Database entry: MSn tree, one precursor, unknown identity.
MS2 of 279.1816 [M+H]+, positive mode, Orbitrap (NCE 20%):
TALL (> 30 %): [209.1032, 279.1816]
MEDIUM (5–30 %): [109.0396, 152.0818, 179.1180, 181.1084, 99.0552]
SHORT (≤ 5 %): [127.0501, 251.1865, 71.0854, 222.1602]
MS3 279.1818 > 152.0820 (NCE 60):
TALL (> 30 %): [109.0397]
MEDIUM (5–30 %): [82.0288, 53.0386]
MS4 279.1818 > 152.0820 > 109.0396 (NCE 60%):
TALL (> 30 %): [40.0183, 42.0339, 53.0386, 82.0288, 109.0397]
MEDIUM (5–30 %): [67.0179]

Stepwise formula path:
C14H23N4O2+ -(C7H13NO)-> C7H10N3O+ -(C2H5N)-> C5H5N2O+
formula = C14H22N4O2
smiles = CCC(CC)n1ncc(C(=O)N2CCNC(=O)C2)c1C
